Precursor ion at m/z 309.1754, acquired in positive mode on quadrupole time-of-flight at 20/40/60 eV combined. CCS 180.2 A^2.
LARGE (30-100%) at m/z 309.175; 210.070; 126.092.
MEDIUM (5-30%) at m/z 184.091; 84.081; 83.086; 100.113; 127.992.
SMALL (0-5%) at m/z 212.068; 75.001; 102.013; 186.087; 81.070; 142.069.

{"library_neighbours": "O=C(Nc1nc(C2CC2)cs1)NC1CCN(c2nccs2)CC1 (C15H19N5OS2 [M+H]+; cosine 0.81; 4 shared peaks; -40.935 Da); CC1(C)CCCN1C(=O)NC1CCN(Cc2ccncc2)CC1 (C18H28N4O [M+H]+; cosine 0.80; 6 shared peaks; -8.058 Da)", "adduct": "[M+H]+", "neutral_mass": "308.1671", "formula": "C15H24N4OS", "groups": "urea, pyrrolidine", "smiles": "CC1(C)CCCN1C(=O)Nc1nnc(C2CCCCC2)s1"}
